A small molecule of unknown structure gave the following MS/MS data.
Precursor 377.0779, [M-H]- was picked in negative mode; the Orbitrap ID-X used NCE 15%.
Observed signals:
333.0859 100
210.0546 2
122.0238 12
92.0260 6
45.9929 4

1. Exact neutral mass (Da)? 378.0852
2. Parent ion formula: C20H13N2O6-
3. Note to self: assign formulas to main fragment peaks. 45.9929 NO2-
4. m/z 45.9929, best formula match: NO2-
5. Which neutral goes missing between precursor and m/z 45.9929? C20H13NO4
6. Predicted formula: C20H14N2O6
7. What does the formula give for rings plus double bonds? 15
8. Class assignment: Anilides
9. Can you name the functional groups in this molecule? carboxylic acid, amide, nitro, benzene ring
10. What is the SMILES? O=C(Nc1ccc(Oc2ccccc2)cc1)c1cccc([N+](=O)[O-])c1C(=O)O
